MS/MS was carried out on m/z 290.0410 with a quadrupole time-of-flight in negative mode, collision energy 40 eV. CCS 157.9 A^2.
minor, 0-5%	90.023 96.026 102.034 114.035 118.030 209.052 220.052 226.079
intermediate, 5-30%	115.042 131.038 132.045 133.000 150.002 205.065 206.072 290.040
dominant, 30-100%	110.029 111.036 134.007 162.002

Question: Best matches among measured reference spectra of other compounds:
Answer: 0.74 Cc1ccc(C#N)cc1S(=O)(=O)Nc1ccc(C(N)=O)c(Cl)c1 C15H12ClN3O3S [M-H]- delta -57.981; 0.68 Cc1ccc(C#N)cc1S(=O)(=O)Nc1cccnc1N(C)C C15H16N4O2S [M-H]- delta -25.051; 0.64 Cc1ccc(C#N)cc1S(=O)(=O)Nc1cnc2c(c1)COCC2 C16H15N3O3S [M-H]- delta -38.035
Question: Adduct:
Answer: [M-H]-
Question: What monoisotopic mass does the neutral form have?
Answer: 291.0478
Question: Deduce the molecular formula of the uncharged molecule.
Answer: C13H10FN3O2S
Question: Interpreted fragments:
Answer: 162.002 C8H4NOS-, 150.002 C7H4NOS-, 134.007 C7H4NS-, 133.000 C7H3NS-, 115.042 C8H5N-, 111.036 C5H4FN2-, 102.034 C7H4N-
Question: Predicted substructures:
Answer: nitrile, sulfonamide, benzene ring, pyridine, aryl fluoride
Question: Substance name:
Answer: 5-cyano-N-(3-fluoropyridin-4-yl)-2-methylbenzene-1-sulfonamide
Question: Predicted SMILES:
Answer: Cc1ccc(C#N)cc1S(=O)(=O)Nc1ccncc1F
